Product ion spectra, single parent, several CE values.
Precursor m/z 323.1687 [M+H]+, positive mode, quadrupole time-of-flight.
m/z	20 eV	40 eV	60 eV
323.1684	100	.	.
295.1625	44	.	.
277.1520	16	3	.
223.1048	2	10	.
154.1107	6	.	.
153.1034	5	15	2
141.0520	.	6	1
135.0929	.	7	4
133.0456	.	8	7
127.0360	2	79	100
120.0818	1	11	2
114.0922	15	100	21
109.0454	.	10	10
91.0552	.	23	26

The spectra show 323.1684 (C16H21F2N4O+) as the strongest signal at low energy, with 127.0360 (C7H5F2+) taking its place at high energy.
- Which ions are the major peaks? 127.0360 C7H5F2+; 114.0922 C6H12NO+
- Based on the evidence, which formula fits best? C16H20F2N4O
- Best-matching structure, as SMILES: OC1CCN(Cc2cn(CC(F)(F)c3ccccc3)nn2)CC1
- Name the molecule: 1-{[1-(2,2-difluoro-2-phenylethyl)-1H-1,2,3-triazol-4-yl]methyl}piperidin-4-ol
